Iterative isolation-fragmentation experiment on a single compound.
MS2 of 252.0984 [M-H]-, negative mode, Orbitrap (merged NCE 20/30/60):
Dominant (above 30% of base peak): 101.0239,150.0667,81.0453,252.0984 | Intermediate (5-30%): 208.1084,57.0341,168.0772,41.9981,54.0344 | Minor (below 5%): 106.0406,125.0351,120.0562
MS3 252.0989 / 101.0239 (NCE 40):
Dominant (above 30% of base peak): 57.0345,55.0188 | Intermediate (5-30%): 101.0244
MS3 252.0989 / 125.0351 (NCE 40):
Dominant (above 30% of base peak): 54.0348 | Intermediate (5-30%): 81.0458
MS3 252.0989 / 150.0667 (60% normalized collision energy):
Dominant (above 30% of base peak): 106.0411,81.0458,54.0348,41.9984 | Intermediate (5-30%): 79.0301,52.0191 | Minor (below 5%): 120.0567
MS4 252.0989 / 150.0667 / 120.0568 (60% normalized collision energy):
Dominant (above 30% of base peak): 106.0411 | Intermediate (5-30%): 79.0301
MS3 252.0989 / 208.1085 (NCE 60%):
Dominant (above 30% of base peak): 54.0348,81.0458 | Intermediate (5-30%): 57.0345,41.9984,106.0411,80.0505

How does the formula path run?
C11H14N3O4-, minus C7H9N3O gives C4H5O3-
C11H14N3O4-, minus C4H6O3 gives C7H8N3O-, minus CH2O gives C6H6N3-
C11H14N3O4-, minus CO2 gives C10H14N3O2-
formula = C11H15N3O4
smiles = C(=O)(c1[nH]ncc1C)N1CCOCC1CC(=O)O
name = 2-[4-(4-methyl-1H-pyrazole-3-carbonyl)morpholin-3-yl]acetic acid
